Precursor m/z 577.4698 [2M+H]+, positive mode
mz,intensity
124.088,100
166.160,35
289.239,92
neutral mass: 288.2314
formula: C17H28N4
groups: secondary amine
smiles: CC1=CCCC(C)C1CNC(C)c1nnc2n1CCCC2
instrument: Bruker timsTOF Pro 2
collision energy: stepped 20/40/60 eV
ccs: 252.7
